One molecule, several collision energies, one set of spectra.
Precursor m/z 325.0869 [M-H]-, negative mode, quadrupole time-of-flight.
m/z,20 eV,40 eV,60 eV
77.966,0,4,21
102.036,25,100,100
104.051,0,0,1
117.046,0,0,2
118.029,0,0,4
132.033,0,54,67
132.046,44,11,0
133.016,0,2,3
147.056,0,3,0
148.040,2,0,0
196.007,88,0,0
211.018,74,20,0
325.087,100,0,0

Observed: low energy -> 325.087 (C14H17N2O5S-) base peak; high energy -> 102.036 (C7H4N-) base peak.
Fragments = 211.018 C8H7N2O3S-, 196.007 C8H6NO3S-, 132.046 C8H6NO-, 102.036 C7H4N-, 77.966 NO2S-
Formula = C14H18N2O5S
Smiles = CCC(C)C(NS(=O)(=O)c1ccc(C#N)cc1OC)C(=O)O
Name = (2S,3S)-2-(4-cyano-2-methoxybenzenesulfonamido)-3-methylpentanoic acid
